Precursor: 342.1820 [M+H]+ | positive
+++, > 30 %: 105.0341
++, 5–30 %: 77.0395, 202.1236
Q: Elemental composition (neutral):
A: C19H23N3O3
Q: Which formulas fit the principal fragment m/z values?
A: 202.1236 C13H16NO+; 105.0341 C7H5O+; 77.0395 C6H5+
Q: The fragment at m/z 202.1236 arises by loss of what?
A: C6H8N2O2
Q: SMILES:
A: CN(Cc1ccon1)C(=O)C1(C)CCCN(C(=O)c2ccccc2)C1
Q: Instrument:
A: Bruker timsTOF Pro 2
Q: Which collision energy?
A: 40 eV
Q: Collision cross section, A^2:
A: 174.2
